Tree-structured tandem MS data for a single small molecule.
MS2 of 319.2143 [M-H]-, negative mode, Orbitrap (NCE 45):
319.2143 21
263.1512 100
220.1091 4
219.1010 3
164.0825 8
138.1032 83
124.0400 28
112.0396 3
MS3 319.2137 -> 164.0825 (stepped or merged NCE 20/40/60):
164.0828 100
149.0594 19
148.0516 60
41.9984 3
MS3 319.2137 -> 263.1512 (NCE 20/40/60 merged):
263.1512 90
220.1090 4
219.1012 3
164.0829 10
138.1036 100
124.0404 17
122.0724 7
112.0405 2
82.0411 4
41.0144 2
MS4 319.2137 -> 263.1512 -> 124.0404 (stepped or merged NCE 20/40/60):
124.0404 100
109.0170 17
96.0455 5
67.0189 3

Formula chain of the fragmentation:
C17H27N4O2- -(C9H17NO)-> C8H10N3O-
C17H27N4O2- -(C4H8)-> C13H19N4O2- -(C7H13N3)-> C6H6NO2-
{"formula": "C17H28N4O2", "smiles": "CN1CC(C(=O)Nc2cc(C(C)(C)C)nn2C(C)(C)C)CC1=O"}
